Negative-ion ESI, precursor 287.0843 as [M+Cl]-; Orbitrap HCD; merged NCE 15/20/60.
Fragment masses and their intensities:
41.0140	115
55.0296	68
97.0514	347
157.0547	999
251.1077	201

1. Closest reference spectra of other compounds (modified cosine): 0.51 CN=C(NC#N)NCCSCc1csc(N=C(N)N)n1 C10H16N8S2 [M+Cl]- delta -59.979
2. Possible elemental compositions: C8H18FN4O2P (-1.0 ppm), C12H17ClN4 (+2.9 ppm), C10H16N6S (-3.2 ppm); 10 CHNOPSFCl formulas within 5 ppm
3. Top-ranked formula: C10H16N6S
4. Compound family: Imidazoles
5. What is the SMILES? CN=C(NC#N)NCCSCc1nc[nH]c1C
6. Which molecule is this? cimetidine
